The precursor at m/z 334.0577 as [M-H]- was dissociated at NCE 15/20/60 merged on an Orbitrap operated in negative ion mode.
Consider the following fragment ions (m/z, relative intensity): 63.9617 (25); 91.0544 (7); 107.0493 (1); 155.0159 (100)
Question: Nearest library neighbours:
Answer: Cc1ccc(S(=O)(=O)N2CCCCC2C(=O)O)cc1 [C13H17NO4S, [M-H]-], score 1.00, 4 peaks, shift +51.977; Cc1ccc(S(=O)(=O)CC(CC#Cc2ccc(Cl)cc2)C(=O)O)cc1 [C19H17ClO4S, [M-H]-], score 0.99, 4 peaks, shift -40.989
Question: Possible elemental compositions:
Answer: C16H17NO3S2 (0.0 ppm), C14H17ClF2NO2P (-1.1 ppm), C10H23Cl2N3OS2 (-2.9 ppm); 44 CHNOPSFCl formulas within 5 ppm
Question: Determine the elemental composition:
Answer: C16H17NO3S2
Question: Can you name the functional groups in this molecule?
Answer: sulfone, methoxy, benzene ring
Question: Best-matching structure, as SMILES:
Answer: COc1cccc(C(=S)NCS(=O)(=O)c2ccc(C)cc2)c1
